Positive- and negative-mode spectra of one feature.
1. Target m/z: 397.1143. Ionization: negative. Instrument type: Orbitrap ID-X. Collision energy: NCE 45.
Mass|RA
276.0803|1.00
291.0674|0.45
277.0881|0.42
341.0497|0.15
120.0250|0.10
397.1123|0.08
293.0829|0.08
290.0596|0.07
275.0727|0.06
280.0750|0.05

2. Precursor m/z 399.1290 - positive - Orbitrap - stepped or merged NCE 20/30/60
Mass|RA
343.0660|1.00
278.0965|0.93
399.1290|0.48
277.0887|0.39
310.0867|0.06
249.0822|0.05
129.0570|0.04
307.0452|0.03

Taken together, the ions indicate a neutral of 398.1216 from 397.1143 as [M-H]-, 398.1217 from 399.1290 as [M+H]+.
1. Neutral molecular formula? C20H19FN4O2S
2. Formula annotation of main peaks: from the [M-H]- precursor, 275.0727 C16H8FN4-, 120.0250 C7H3FN-
3. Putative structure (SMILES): CC(C)(C)S(=O)(=O)c1ccc2nccc(Nc3n[nH]c4ccc(F)cc34)c2c1
